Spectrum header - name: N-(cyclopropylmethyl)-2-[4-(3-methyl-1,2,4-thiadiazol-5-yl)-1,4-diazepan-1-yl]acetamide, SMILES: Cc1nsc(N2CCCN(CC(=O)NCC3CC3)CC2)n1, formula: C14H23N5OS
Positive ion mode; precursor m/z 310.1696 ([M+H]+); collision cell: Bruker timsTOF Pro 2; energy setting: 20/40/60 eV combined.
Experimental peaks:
310.1700 : 100 = C14H24N5OS+, 211.1023 : 71 = C9H15N4S+, 168.0587 : 31 = C7H10N3S+, 127.0326 : 20 = C5H7N2S+, 156.0606 : 19 = C6H10N3S+, 70.0654 : 13 = C4H8N+, 166.0438 : 8 = C7H8N3S+, 142.0415 : 8, 101.0178 : 5 = C3H5N2S+, 115.0333 : 5, 213.0983 : 3, 212.1012 : 3
Collision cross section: 171.0
